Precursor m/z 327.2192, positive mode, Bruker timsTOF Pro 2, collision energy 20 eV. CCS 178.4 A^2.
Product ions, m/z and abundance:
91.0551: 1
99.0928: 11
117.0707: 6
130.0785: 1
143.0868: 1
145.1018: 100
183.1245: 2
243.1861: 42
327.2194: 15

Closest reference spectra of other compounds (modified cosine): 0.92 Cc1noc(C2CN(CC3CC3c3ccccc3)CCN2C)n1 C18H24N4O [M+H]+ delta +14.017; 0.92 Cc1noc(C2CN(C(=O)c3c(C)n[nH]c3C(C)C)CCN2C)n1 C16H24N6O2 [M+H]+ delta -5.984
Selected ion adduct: [M+H]+
Monoisotopic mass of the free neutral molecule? 326.2107
Molecular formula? C19H26N4O
Identify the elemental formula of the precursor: C19H27N4O+
Q: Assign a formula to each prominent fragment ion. 243.1861 C16H23N2+; 145.1018 C11H13+; 117.0707 C9H9+; 99.0928 C5H11N2+
Which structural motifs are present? tertiary amine, benzene ring, piperazine
Tentative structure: Cc1noc(C2CN(CC3(C)CC3c3ccccc3)CCN2C)n1
